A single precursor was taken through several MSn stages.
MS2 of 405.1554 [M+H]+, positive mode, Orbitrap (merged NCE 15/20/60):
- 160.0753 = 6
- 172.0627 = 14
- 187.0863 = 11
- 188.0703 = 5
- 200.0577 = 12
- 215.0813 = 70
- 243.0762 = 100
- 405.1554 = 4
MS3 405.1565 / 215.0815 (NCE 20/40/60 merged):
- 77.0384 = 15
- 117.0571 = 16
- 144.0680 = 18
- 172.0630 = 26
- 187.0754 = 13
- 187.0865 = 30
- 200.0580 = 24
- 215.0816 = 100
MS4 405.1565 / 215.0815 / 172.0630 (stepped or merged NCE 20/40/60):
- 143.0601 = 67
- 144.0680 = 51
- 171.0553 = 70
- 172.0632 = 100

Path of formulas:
C22H21N4O4+, minus C10H10N2O2 gives C12H11N2O2+, minus C2H3O gives C10H8N2O+
FORMULA: C22H20N4O4
NAME: 2-{[3-(4-ETHOXYPHENYL)-1,2,4-OXADIAZOL-5-YL]METHYL}-6-(3-METHOXYPHENYL)-2,3-DIHYDROPYRIDAZIN-3-ONE
SMILES: c1(-c2cccc(OC)c2)ccc(=O)n(Cc2nc(-c3ccc(OCC)cc3)no2)n1
